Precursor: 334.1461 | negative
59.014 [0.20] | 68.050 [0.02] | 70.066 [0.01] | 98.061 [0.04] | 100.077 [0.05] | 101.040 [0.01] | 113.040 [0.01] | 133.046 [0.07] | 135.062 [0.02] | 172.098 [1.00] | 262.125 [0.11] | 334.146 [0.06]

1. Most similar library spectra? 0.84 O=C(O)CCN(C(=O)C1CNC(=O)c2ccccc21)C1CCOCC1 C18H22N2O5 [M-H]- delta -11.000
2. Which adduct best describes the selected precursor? [M-H]-
3. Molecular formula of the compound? C18H22FNO4
4. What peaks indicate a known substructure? 59.014 = acetate or sugar cross-ring ion
5. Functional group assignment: carboxylic acid, amide, benzene ring, aryl fluoride
6. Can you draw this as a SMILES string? O=C(O)CCN(CC1CCCO1)C(=O)C1CCc2cc(F)ccc21
7. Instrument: Orbitrap ID-X, MSn scans merged into one pseudo-MS2
8. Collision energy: merged NCE 20/30/40/60
